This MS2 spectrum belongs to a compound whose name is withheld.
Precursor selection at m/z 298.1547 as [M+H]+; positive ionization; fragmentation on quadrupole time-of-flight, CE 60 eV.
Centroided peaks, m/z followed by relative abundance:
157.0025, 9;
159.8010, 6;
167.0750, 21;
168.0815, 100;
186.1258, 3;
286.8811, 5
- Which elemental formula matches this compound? C17H19N3O2
- Proposed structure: O=C(NCc1cccc(-c2ccccn2)c1)C1CC(O)CN1
